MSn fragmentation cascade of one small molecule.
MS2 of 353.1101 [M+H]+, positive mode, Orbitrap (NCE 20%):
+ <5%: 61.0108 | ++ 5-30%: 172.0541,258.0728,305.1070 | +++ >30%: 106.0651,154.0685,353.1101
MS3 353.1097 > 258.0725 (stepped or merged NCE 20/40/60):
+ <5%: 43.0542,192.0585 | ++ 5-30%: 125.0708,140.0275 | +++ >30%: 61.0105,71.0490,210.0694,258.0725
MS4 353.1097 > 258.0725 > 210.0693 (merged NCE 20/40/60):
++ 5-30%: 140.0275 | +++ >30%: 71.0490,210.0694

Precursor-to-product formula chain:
C15H21N4O2S2+ -(C5H5NO)-> C10H16N3OS2+ -(CH4S)-> C9H12N3OS+
FORMULA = C15H20N4O2S2
SMILES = CSCCC(C(=O)Nc1nnc(C2CCCO2)s1)n1cccc1
